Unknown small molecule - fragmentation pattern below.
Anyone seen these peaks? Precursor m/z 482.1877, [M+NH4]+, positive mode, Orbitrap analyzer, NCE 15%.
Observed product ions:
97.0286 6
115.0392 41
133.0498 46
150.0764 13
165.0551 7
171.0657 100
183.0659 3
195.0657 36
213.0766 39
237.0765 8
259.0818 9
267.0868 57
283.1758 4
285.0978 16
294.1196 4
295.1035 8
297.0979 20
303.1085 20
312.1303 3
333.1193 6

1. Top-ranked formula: C19H28O13
2. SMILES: COc1cc(OC2OC(COC3OCC(O)(CO)C3O)C(O)C(O)C2O)cc(OC)c1O
